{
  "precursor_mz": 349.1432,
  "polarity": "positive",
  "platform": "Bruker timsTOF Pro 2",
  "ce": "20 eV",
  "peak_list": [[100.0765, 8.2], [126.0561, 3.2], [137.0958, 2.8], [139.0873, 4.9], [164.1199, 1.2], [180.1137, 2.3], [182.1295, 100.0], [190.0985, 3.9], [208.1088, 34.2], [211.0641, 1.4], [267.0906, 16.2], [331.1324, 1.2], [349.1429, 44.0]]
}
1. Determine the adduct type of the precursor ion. [M+H]+
2. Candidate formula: C17H21ClN4O2
3. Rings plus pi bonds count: 9
4. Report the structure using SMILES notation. Cc1cccc(NC(=O)N2CCOC(C)(c3cnn(C)c3)C2)c1Cl
